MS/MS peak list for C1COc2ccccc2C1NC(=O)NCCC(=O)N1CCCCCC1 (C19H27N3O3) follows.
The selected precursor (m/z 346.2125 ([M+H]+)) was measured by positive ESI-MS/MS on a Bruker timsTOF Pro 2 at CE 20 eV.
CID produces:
M/Z	Relative intensity
105.0700	3
133.0653	57
154.1234	7
171.1498	83
197.1290	100
214.1558	51
346.2136	7
Ion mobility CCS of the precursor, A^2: 186.8
